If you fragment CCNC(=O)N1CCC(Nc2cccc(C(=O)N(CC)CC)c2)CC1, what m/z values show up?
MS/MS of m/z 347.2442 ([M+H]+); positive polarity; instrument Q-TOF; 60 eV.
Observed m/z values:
dominant, >30% | 120.045 [C7H6NO+] 84.081 [C5H10N+] 172.040 118.065 [C8H8N+] 229.098 [C13H13N2O2+] 92.050 [C6H6N+] 160.076 [C10H10NO+] 175.087 [C10H11N2O+] 130.066 [C9H8N+] 132.045 [C8H6NO+] 117.058 [C8H7N+] 146.061 [C9H8NO+] 174.056 203.082 201.067 189.103 [C11H13N2O+] 132.082 [C9H10N+] 158.061 [C10H8NO+] 203.119 [C12H15N2O+] 148.076 [C9H10NO+]
